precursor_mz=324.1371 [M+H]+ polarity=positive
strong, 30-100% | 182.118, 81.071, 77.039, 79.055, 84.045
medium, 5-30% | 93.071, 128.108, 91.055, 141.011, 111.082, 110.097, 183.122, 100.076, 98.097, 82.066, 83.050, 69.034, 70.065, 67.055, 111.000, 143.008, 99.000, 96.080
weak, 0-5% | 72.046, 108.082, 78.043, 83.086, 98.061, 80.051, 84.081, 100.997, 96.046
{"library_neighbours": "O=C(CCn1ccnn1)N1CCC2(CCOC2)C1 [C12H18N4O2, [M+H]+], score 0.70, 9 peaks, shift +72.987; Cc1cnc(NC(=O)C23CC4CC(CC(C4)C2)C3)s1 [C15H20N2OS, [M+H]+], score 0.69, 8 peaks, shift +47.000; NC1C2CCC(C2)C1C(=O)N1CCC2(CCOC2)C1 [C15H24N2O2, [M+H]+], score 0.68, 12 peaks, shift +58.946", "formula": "C17H22ClNO3", "fragments": "182.118 C10H16NO2+, 81.071 C6H9+, 77.039 C6H5+", "smiles": "CCC(Oc1ccccc1Cl)C(=O)N1CC2(CCOCC2)C1", "instrument": "Bruker timsTOF Pro 2", "collision_energy": "60 eV", "ccs": "175.2"}
